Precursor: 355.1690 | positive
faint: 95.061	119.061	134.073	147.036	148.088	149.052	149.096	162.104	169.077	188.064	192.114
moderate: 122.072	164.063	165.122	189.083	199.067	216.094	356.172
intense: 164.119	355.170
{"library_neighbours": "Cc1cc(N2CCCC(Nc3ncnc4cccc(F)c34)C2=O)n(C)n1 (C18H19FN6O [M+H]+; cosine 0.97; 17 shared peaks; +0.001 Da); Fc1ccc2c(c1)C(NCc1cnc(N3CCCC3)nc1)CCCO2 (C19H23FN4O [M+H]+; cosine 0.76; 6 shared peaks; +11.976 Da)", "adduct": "[M+H]+", "formula": "C18H19FN6O", "fragments": "216.094 C12H11FN3+; 189.083 C11H10FN2+; 164.063 C8H7FN3+", "smiles": "c1(C)cc(N2CCCC(Nc3ncnc4c(F)cccc34)C2=O)n(C)n1", "instrument": "Bruker timsTOF Pro 2", "collision_energy": "20/40/60 eV combined", "ccs": "189.6"}
